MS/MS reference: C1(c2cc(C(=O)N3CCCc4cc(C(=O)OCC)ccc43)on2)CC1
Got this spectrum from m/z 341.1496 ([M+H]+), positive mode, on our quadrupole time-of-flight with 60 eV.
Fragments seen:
S (above 30% of base peak): 176.0347,160.0762 [C10H10NO+],144.0814 [C10H10N+],142.0653 [C10H8N+],132.0810 [C9H10N+],132.0449 [C8H6NO+],130.0653 [C9H8N+],118.0643 [C8H8N+],117.0574 [C8H7N+],115.0545 [C9H7+],80.0493 [C5H6N+]
M (5-30%): 108.0450 [C6H6NO+],106.0654,104.0500,91.0547 [C7H7+],77.0382 [C6H5+]
